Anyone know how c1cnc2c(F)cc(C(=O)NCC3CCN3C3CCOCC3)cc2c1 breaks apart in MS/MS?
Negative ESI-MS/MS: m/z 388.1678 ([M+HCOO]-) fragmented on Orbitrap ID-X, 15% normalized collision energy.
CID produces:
{{44.9977, 83} {320.1036, 42} {342.1619, 100}[C19H21FN3O2-]}
